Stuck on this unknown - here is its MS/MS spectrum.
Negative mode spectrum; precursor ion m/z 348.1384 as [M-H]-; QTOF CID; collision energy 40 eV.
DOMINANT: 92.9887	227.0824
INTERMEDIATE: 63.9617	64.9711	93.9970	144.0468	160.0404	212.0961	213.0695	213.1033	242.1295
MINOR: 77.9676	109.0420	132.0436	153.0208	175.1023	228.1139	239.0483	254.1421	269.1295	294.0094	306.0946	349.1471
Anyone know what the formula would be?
C17H23N3O3S
In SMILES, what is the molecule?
CNS(=O)(=O)Cc1cccc(CNC(=O)c2cccn2C(C)C)c1
